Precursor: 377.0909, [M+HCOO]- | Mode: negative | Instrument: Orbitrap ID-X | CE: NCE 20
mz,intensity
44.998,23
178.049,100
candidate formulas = C17H17ClN2O3 (-0.2 ppm), C15H19ClF2N2S (+0.4 ppm), C14H21Cl2F3O (+1.6 ppm), C9H14FN8O3P (+5.0 ppm); 36 CHNOPSFCl formulas within 5 ppm
formula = C17H17ClN2O3
smiles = Cc1ccc(N2CC(C(=O)NCc3ccco3)CC2=O)cc1Cl
